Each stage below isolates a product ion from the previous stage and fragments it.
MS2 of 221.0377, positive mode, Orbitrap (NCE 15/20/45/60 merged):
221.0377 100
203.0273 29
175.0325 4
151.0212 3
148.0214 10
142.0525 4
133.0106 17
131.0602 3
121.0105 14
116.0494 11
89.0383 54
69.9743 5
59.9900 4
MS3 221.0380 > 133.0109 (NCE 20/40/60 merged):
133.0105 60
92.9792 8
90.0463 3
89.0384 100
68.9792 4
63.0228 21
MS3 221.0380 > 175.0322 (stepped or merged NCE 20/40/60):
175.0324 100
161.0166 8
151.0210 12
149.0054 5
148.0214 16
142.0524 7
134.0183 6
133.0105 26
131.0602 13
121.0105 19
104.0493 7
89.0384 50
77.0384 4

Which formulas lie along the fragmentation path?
C10H9N2O2S+ -(CH2O2)-> C9H7N2S+
1. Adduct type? [M+H]+
2. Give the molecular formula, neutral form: C10H8N2O2S
3. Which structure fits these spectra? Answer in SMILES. Nc1nc(C(=O)O)c(-c2ccccc2)s1
